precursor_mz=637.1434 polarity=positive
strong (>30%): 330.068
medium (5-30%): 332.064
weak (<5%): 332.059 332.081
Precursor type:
[2M+Na]+
Formula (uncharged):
C16H15ClFNO2
Which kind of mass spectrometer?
Bruker timsTOF Pro 2
CE:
20/40/60 eV combined
Collision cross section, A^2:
230.4
